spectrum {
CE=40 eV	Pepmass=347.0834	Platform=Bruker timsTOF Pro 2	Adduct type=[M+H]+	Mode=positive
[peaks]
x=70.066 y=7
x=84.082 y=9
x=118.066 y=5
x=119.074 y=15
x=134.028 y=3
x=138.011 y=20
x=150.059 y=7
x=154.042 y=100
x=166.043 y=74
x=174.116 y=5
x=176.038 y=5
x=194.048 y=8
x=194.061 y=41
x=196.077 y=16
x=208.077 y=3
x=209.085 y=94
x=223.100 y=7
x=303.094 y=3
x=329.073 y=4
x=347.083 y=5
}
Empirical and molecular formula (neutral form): C14H19ClN2O4S. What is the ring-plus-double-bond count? 6. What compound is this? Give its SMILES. O=C(O)CS(=O)(=O)CCN1CCN(c2ccc(Cl)cc2)CC1.
